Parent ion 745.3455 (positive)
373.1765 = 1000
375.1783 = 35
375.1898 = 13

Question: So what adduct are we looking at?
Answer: [2M+H]+
Question: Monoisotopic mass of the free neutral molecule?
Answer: 372.1685
Question: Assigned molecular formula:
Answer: C20H24N2O5
Question: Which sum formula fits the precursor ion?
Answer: C40H49N4O10+
Question: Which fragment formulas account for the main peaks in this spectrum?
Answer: 373.1765 C20H25N2O5+
Question: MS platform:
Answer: Bruker timsTOF Pro 2
Question: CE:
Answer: 20 eV
Question: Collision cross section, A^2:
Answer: 276.9
